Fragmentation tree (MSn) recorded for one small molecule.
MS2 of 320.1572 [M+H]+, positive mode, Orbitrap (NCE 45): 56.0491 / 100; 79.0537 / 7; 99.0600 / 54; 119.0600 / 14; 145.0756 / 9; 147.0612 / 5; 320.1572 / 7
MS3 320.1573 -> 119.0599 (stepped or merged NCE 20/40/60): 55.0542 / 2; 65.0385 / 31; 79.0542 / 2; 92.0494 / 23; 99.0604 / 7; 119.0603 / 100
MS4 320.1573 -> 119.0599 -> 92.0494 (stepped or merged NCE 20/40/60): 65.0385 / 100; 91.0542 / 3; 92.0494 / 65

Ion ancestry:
C17H20F2N3O+ -(C10H13F2NO)-> C7H7N2+ -(CHN)-> C6H6N+
Which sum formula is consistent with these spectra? C17H19F2N3O
Give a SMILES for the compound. O=C(C1CCC(F)(F)CC1)N1CC(n2cnc3ccccc32)C1
